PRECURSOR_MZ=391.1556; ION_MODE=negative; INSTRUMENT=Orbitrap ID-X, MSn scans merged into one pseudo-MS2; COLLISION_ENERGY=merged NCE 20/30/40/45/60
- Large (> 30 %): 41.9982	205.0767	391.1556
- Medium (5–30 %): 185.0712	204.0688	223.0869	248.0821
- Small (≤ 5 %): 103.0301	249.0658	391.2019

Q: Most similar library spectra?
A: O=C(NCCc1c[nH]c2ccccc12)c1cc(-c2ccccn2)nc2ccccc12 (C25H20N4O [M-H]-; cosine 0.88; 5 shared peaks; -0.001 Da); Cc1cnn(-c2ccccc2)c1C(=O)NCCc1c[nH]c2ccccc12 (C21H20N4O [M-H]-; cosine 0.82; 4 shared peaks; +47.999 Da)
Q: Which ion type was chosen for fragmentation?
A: [M-H]-
Q: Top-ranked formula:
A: C25H20N4O
Q: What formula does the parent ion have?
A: C25H19N4O-
Q: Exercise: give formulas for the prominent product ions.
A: 248.0821 C15H10N3O-, 205.0767 C14H9N2-, 204.0688 C14H8N2-, 185.0712 C11H9N2O-, 41.9982 CNO-
Q: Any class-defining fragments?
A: 41.9982 = cyanate
Q: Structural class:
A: Organoheterocyclic compounds > Quinolines and derivatives > Quinoline carboxamides
Q: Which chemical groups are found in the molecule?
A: amide; benzene ring; pyridine; indole
Q: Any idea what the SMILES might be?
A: O=C(NCCc1c[nH]c2ccccc12)c1cc(-c2cccnc2)nc2ccccc12
